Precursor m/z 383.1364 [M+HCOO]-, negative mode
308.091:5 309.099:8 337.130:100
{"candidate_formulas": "C18H18N4O3 (+0.9 ppm), C11H18N10OS (-1.1 ppm), C10H19F5N4O3 (+1.4 ppm), C10H22N6O5S (+2.8 ppm), C12H19N8O2P (+4.0 ppm); 27 CHNOPSFCl formulas within 5 ppm", "formula": "C18H18N4O3", "fragments": "337.130 C18H17N4O3-, 309.099 C16H13N4O3-", "smiles": "CCOc1ccc(C(=O)Nc2cccc(-c3ncn[nH]3)c2)cc1OC", "instrument": "Orbitrap ID-X", "collision_energy": "20% (normalized)"}
